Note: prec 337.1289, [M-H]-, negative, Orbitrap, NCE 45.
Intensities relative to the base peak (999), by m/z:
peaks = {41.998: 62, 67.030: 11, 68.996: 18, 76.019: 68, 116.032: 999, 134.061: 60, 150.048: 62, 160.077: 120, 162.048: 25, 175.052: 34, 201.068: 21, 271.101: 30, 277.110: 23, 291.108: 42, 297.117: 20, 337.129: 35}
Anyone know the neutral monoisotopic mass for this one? 338.1354. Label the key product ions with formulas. 150.048 C7H5FN3-, 134.061 C8H8NO-, 41.998 CNO-. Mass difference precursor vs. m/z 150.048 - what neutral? C9H11F2NO. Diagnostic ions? 41.998 = cyanate. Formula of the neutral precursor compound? C16H17F3N4O. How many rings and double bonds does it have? 9. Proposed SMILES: Cc1cccc(C(=O)NCc2nnc3n2CCC(C(F)(F)F)C3)c1.
